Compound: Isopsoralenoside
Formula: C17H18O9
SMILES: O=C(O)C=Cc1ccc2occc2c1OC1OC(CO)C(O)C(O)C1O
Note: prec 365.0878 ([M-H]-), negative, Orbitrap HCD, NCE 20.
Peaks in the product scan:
strong (>30%): 203.0340 [C11H7O4-]
medium (5-30%): 159.0444 [C10H7O2-] 89.0238 [C3H5O3-] 59.0133 [C2H3O2-] 101.0238 [C4H5O3-] 71.0133 [C3H3O2-] 119.0344 [C4H7O4-]
weak (<5%): 113.0238 [C5H5O3-]
